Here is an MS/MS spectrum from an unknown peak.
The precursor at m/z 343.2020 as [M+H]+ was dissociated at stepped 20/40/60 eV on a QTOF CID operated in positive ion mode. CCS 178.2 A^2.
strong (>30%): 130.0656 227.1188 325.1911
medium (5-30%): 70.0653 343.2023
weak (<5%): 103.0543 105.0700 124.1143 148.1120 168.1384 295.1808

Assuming [M+H]+, subtracting the adduct gives 343.2020 - 1.0073 = 342.1947 Da for the neutral.
Got 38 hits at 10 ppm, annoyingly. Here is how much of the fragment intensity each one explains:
C20H26N2O3 +1.1 ppm, 100%
C13H32ClN4O2P -1.2 ppm, 96%
C14H27N6O2P +4.1 ppm, 85%
The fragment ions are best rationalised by C20H26N2O3 (delta +1.1 ppm, RDBE 9).
Can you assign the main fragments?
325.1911 C20H25N2O2+, loss of water (H2O)
295.1808 C19H23N2O+, loss of CH4O2
227.1188 C14H15N2O+, loss of C6H12O2
168.1384 C10H18NO+, loss of C10H9NO2
130.0656 C9H8N+, loss of C11H19NO3; indolylmethyl (quinolinium)
103.0543 C8H7+, loss of C12H20N2O3
70.0653 C4H8N+, loss of C16H19NO3; pyrrolinium (proline/pyrrolidine immonium)
Fragment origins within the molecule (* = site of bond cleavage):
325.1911 *C1(C)CCOCC1C1CCCN1C(=O)Cc1c[nH]c2ccccc12
227.1188 *C1CCCN1C(=O)Cc1c[nH]c2ccccc12
168.1384 *N1CCCC1C1COCCC1(*)C
130.0656 *Cc1c[nH]c2ccccc12
Solution: 1-[2-(4-hydroxy-4-methyloxan-3-yl)pyrrolidin-1-yl]-2-(1H-indol-3-yl)ethan-1-one (C20H26N2O3), SMILES CC1(O)CCOCC1C1CCCN1C(=O)Cc1c[nH]c2ccccc12.
